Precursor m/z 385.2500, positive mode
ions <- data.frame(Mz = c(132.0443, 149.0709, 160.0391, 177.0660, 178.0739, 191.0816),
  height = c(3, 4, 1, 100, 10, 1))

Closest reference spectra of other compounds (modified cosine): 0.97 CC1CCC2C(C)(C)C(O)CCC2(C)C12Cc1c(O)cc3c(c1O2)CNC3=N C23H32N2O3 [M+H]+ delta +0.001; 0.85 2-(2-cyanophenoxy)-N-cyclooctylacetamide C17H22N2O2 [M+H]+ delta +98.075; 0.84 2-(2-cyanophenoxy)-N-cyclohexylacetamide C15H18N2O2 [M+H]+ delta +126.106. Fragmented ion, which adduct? [M+H]+. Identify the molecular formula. C23H32N2O3. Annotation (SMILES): CC1CCC2C(C)(C)C(O)CCC2(C)C12Cc1c(O)cc3c(c1O2)C(N)=NC3. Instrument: Orbitrap ID-X. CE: NCE 60.
